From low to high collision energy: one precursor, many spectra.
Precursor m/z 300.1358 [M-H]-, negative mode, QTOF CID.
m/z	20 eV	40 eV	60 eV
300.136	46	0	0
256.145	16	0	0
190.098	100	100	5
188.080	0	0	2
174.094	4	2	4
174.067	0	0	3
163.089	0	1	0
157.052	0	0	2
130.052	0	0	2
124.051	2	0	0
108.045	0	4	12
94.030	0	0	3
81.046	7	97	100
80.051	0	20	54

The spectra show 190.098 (C10H12N3O-) as the strongest signal at low energy, with 81.046 (C4H5N2-) taking its place at high energy.
Fragments: 256.145 C15H18N3O-, 190.098 C10H12N3O-, 108.045 C6H6NO-, 81.046 C4H5N2-, 80.051 C5H6N-
Formula: C16H19N3O3
Smiles: Cn1ncc(C(=O)O)c1C(=O)N1CC2C3C=CC(C3)C2(C)C1
